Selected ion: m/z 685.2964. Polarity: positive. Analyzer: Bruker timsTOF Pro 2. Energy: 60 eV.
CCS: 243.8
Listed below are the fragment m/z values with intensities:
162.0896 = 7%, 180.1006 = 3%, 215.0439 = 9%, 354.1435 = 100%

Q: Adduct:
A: [2M+Na]+
Q: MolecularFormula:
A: C17H21N3O4
Q: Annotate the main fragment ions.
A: 354.1435 C17H21N3NaO4+; 180.1006 C8H15NNaO2+; 162.0896 C8H13NNaO+
Q: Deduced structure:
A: O=C(O)CCC1CCCCN1C(=O)Cn1c(=O)[nH]c2ccccc21
